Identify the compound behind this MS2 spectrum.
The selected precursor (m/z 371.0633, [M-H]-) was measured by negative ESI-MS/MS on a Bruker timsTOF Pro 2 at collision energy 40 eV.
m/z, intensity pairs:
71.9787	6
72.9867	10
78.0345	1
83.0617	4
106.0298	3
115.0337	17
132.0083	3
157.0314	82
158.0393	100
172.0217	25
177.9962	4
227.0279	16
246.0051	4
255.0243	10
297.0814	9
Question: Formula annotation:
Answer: C14H14F2N4O4S
Question: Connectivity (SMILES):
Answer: CCCn1c(O)nnc1SCC(=O)Nc1ccc2c(c1)OC(F)(F)O2
Question: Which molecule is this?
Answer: N-(2,2-difluoro-1,3-dioxaindan-5-yl)-2-[(5-hydroxy-4-propyl-4H-1,2,4-triazol-3-yl)sulfanyl]acetamide
